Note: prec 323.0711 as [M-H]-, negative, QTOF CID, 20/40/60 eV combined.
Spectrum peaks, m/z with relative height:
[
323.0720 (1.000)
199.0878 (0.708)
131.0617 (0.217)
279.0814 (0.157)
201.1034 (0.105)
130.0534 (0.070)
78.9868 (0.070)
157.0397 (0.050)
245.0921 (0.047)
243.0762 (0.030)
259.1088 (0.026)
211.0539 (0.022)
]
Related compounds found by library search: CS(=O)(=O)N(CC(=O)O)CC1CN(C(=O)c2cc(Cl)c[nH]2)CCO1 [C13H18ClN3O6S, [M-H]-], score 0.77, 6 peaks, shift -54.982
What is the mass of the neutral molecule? 324.0780
Molecular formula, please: C14H16N2O5S
Molecular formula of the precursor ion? C14H15N2O5S-
Which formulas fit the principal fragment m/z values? 279.0814 C13H15N2O3S-; 245.0921 C13H13N2O3-; 201.1034 C12H13N2O-; 199.0878 C12H11N2O-; 157.0397 C9H5N2O-; 131.0617 C8H7N2-; 130.0534 C8H6N2-; 78.9868 CH3O2S-
Structural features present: carboxylic acid; amide; aniline nitrogen; sulfonamide; benzene ring
Canonical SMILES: CS(=O)(=O)N1CCc2c(NC(=O)C3CC3C(=O)O)cccc21
